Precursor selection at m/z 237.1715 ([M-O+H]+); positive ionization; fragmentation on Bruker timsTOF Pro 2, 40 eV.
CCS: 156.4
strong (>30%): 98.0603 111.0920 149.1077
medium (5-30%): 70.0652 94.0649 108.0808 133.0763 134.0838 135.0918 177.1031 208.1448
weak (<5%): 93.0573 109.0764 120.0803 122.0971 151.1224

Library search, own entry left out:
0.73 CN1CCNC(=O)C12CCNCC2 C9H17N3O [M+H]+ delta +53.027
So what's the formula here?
C12H20N4O2
Formula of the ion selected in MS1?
C12H21N4O+
Interpreted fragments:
109.0764 C6H9N2+, 108.0808 C7H10N+, 98.0603 C5H8NO+, 94.0649 C6H8N+, 70.0652 C4H8N+
What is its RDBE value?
5
List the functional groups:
amide; alcohol; pyrrolidine
Connectivity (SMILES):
CC(C)(O)CC(=O)N1CCCC1Cn1ccnn1
